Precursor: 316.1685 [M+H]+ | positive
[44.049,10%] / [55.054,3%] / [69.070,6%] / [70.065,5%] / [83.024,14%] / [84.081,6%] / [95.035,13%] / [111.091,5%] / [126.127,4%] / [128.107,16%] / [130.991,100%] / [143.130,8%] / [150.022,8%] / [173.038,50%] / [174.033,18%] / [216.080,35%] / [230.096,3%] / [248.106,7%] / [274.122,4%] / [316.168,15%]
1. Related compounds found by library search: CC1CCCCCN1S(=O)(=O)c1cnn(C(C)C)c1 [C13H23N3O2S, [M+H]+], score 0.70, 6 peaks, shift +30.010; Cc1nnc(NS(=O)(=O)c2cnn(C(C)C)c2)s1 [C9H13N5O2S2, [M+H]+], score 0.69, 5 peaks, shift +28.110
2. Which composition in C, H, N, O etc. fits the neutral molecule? C14H25N3O3S
3. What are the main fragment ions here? 216.080 C8H14N3O2S+; 174.033 C5H8N3O2S+; 173.038 C6H9N2O2S+; 130.991 C3H3N2O2S+; 128.107 C7H14NO+
4. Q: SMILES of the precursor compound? CC(C)C1CN(S(=O)(=O)c2cnn(C(C)C)c2)CCCO1
5. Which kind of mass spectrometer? Orbitrap ID-X, MSn scans merged into one pseudo-MS2
6. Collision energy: merged NCE 20/30/40/60
